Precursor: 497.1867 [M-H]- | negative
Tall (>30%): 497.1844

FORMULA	C25H30N4O5S
INSTRUMENT	Orbitrap ID-X
COLLISION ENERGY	20% (normalized)
